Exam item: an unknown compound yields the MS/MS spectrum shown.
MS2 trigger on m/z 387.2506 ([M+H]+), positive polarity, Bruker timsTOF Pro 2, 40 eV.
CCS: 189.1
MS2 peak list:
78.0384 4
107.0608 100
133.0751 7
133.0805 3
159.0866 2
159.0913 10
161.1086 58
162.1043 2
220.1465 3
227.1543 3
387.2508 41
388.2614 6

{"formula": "C20H30N6O2", "smiles": "C1CN(c2ccccn2)CCC1N1C(=O)NC2CN(C(=O)CN(C)C)CCC21"}
